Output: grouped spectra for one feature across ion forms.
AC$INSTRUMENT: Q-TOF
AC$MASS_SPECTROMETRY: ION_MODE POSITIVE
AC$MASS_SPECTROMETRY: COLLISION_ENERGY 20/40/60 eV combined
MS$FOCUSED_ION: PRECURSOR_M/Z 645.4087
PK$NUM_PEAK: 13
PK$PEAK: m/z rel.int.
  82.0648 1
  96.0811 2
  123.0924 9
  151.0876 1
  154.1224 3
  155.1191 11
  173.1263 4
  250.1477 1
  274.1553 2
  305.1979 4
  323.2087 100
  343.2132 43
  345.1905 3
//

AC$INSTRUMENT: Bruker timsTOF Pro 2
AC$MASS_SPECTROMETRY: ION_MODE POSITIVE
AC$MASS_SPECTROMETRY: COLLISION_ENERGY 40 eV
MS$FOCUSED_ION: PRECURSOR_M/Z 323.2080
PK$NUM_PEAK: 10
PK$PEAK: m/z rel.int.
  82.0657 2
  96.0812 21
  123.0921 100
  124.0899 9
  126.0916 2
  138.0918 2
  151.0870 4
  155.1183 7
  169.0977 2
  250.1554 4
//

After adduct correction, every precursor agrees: 322.2007 from 645.4087 as [2M+H]+; 322.2007 from 323.2080 as [M+H]+.
Formula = C16H26N4O3
Fragments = from the [M+H]+ precursor, 155.1183 C8H15N2O+, 151.0870 C8H11N2O+, 124.0899 C8H12O+, 123.0921 C7H11N2+, 96.0812 C6H10N+
Smiles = CNC(=O)CC1(O)CCCN(C(=O)Cc2c(C)nn(C)c2C)C1
Name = 2-{3-hydroxy-1-[2-(1,3,5-trimethyl-1H-pyrazol-4-yl)acetyl]piperidin-3-yl}-N-methylacetamide
